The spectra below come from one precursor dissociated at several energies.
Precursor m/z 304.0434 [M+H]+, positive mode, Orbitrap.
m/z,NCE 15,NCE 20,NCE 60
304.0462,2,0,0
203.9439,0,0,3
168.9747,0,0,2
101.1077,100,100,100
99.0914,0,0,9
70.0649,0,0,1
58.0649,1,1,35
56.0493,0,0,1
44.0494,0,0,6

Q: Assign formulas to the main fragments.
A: 101.1077 C5H13N2+; 58.0649 C3H8N+
Q: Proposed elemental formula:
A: C12H15Cl2N3S
Q: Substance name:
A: N-(3,4-dichlorophenyl)-4-methylpiperazine-1-carbothioamide
Q: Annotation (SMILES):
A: CN1CCN(C(=S)Nc2ccc(Cl)c(Cl)c2)CC1
